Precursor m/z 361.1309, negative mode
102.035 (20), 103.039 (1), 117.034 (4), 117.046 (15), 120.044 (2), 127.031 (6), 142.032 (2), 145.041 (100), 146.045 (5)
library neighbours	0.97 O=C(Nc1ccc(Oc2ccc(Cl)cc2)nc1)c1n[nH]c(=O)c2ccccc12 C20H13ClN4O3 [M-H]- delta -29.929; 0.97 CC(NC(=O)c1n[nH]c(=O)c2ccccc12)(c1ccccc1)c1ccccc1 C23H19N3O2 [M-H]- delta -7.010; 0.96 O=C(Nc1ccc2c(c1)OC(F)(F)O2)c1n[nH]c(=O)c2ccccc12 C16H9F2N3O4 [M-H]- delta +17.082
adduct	[M-H]-
neutral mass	362.1379
candidate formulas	C14H23ClF4N2O2 (-0.7 ppm), C20H18N4O3 (+0.8 ppm), C12H28ClFN4OS2 (+1.3 ppm), C9H24ClFN8O2S (-9.3 ppm); 94 CHNOPSFCl formulas within 10 ppm
formula	C20H18N4O3
fragments	145.041 C8H5N2O-, 127.031 C8H3N2-, 117.046 C7H5N2-, 117.034 C8H5O-, 102.035 C7H4N-
smiles	c1cccc2c1CCN(C(=O)CNC(=O)c1n[nH]c(=O)c3ccccc13)C2
instrument	Bruker timsTOF Pro 2
collision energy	60 eV
ccs	188.1
